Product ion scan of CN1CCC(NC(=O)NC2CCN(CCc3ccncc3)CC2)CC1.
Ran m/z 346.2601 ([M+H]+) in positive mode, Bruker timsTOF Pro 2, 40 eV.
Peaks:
70.0651|5[C4H8N+] 96.0805|5[C6H10N+] 98.0962|17[C6H12N+] 113.1078|16[C6H13N2+] 139.0863|30[C7H11N2O+] 141.1026|100[C7H13N2O+] 189.1391|10[C12H17N2+] 232.1443|10[C13H18N3O+]
